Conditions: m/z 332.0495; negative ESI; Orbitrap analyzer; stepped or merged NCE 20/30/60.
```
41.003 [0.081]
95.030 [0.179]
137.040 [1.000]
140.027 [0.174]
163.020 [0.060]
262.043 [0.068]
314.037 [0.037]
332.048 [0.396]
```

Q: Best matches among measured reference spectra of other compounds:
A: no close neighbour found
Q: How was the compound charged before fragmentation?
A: [M-H]-
Q: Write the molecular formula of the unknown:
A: C17H13ClFNO3
Q: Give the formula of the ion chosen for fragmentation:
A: C17H12ClFNO3-
Q: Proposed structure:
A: Cc1ccc(Cl)cc1NC(=O)C(=O)C=C(O)c1ccc(F)cc1
Q: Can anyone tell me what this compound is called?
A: SEC inhibitor KL-2
